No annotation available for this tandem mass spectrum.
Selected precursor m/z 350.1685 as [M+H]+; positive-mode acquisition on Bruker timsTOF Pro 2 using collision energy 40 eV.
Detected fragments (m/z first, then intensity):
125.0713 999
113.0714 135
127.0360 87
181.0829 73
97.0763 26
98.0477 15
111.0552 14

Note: [M+H]+ assumed; M = 350.1685 - 1.0073 = 349.1612 Da.
Taking C18H21F2N3O2 from the 52 candidates at 10 ppm (+3.0 ppm error, RDBE 9).
Top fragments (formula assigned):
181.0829 C11H11F2+, loss of C7H11N3O2
127.0360 C7H5F2+, loss of C11H17N3O2
125.0713 C6H9N2O+, loss of C12H13F2NO
113.0714 C5H9N2O+, loss of C13H13F2NO
Parts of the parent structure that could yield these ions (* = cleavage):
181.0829 *C1(c2cc(F)cc(F)c2)CCCC1
125.0713 *Cc1cn(C)nc1OC
113.0714 *c1cn(C)nc1OC
What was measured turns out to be COc1nn(C)cc1CNC(=O)C1(c2cc(F)cc(F)c2)CCCC1, i.e. C18H21F2N3O2.
